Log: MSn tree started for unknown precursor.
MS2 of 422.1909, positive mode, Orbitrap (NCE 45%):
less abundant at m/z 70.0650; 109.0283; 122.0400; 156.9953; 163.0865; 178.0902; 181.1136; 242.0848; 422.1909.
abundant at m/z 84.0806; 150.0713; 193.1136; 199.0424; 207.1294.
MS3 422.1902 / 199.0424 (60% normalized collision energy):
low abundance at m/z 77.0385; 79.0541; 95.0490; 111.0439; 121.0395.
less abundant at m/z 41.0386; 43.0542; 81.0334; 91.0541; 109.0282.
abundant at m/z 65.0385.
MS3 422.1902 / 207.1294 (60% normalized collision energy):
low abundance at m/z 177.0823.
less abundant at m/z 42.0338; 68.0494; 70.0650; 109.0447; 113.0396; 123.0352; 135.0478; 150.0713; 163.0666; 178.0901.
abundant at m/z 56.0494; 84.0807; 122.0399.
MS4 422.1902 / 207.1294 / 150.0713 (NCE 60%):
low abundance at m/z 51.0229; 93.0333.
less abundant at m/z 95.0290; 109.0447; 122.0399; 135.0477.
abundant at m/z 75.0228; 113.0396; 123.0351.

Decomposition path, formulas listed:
C21H29FN3O3S+, minus C12H18FN3 gives C9H11O3S+
C21H29FN3O3S+, minus C9H13NO3S gives C12H16FN2+, minus C3H7N gives C9H9FN+
Adduct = [M+H]+
Formula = C21H28FN3O3S
Smiles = CCCOc1ccc(S(=O)(=O)NCCN2CCN(c3ccc(F)cc3)CC2)cc1
